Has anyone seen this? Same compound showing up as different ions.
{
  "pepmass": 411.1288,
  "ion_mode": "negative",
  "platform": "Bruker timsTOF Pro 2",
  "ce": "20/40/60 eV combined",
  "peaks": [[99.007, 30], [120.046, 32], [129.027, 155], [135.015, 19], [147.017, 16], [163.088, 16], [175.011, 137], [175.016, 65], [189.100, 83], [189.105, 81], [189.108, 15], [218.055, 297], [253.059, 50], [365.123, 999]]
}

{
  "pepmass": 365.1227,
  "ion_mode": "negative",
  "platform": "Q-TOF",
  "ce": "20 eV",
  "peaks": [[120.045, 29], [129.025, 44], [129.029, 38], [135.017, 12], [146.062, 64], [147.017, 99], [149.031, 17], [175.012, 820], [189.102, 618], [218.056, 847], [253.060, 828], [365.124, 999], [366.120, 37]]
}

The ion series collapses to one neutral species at 366.1306 from 411.1288 as [M+HCOO]-; 366.1300 from 365.1227 as [M-H]-.
{"formula": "C17H17F3N4O2", "fragments": "from the [M+HCOO]- precursor, 365.123 C17H16F3N4O2-; 218.055 C8H7F3N3O-; 129.027 C5H3F2N2-; 120.046 C7H6NO-", "smiles": "O=C(Cn1ccc(C(F)(F)F)n1)N1CCN(C(=O)c2ccccc2)CC1"}
